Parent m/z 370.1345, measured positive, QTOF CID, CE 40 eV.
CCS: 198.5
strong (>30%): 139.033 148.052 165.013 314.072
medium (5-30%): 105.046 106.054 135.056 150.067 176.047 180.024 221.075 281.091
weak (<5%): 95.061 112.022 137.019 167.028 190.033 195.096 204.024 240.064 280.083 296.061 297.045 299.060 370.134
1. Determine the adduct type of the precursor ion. [M+H]+
2. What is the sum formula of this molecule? C18H19N5O2S
3. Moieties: amide; benzene ring; thiophene; imidazole; pyrazole
4. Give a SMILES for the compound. c1c(NC(=O)c2cc3c(C)nn(CC(C)C)c3s2)ccc2[nH]c(=O)[nH]c12
